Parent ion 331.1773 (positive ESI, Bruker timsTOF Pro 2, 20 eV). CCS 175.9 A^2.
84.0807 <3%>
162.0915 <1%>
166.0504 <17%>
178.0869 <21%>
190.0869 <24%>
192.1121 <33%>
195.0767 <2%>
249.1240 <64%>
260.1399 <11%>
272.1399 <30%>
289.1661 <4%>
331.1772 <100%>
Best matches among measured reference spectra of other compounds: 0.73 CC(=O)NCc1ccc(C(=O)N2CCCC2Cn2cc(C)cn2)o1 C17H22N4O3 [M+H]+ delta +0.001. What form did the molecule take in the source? [M+H]+. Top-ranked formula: C17H22N4O3. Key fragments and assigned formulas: 289.1661 C15H21N4O2+; 272.1399 C15H18N3O2+; 260.1399 C14H18N3O2+; 249.1240 C13H17N2O3+; 192.1121 C10H14N3O+; 190.0869 C11H12NO2+; 178.0869 C10H12NO2+; 166.0504 C8H8NO3+. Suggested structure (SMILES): CC(=O)NCc1ccc(C(=O)N2CCCC(n3cc(C)cn3)C2)o1. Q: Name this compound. N-({5-[3-(4-methyl-1H-pyrazol-1-yl)piperidine-1-carbonyl]furan-2-yl}methyl)acetamide.
